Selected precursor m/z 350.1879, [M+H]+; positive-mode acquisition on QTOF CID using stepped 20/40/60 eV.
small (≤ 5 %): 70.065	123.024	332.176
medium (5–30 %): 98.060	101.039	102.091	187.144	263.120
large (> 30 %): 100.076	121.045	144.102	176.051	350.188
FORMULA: C18H24FN3O3
GROUPS: alcohol; tertiary amine; benzene ring; morpholine; aryl fluoride
SMILES: CN(Cc1ncc(-c2ccccc2F)o1)CC(O)CN1CCOCC1
